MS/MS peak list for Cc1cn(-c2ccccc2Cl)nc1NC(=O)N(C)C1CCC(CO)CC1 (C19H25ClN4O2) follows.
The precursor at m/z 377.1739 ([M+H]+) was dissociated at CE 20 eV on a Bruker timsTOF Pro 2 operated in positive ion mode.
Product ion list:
above 30% of base peak: 144.139 [C8H18NO+]; 234.043 [C11H9ClN3O+]; 265.086 [C12H14ClN4O+]; 377.175 [C19H26ClN4O2+]. below 5%: 208.064 [C10H11ClN3+].
CCS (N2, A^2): 195.4
